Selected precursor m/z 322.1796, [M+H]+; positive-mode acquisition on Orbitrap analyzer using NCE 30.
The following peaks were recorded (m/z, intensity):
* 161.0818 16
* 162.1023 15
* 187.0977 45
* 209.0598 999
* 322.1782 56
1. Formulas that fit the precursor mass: C13H27N3O4S (+0.3 ppm), C21H23NO2 (-1.7 ppm), C16H23F4NO (+2.3 ppm), C16H26F3NS (-4.6 ppm); 14 CHNOPSFCl formulas within 5 ppm
2. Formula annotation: C21H23NO2
3. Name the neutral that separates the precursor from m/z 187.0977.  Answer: C9H11O
4. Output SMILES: c1cccc2c1C(O)(c1ccccc1)N(C1CCC(C)CC1)C2=O
